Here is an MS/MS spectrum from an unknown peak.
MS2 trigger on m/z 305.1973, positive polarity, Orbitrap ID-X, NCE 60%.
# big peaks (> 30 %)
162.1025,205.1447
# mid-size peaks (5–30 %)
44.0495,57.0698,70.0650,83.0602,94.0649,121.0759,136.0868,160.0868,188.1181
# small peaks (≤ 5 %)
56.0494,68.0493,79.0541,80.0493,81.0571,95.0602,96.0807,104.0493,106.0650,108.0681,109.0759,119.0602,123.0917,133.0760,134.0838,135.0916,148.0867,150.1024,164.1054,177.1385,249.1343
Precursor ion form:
[M+H]+
Computed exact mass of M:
304.1899
State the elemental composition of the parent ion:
C16H25N4O2+
Identify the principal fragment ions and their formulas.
205.1447 C11H17N4+; 188.1181 C11H14N3+; 162.1025 C9H12N3+
Which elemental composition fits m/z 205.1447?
C11H17N4+
What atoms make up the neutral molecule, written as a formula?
C16H24N4O2
Structure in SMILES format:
CC(C)(C)OC(=O)N1CCN(c2ccc(C3CC3)nn2)CC1
Compound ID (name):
Tert-butyl 4-(6-cyclopropylpyridazin-3-yl)piperazine-1-carboxylate
